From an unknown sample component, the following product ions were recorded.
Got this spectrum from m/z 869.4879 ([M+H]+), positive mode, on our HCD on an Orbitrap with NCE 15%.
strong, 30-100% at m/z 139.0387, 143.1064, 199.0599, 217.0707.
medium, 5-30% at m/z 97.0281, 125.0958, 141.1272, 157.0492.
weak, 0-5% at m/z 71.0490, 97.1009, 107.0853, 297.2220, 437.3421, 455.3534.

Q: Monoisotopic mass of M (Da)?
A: 868.4820
Q: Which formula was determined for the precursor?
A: C45H73O16+
Q: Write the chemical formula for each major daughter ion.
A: 217.0707 C9H13O6+; 143.1064 C8H15O2+; 139.0387 C7H7O3+
Q: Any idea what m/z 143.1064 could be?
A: C8H15O2+
Q: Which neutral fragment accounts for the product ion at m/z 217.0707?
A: C36H60O10
Q: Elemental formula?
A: C45H72O16
Q: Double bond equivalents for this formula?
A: 10
Q: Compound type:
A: Steroids and steroid derivatives / Steroidal glycosides
Q: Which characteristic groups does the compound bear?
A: ester; alcohol; glycoside; steroid-type tetracycle
Q: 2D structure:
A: CC(=O)OC1COC(OC2CCC34CC35CCC3(C)C(C6(C)CCC(C(C)(C)O)O6)C(O)CC3(C)C5CC(OC3OC(CO)C(O)C(O)C3O)C4C2(C)C)C(OC(C)=O)C1O
Q: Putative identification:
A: Isoastragaloside I
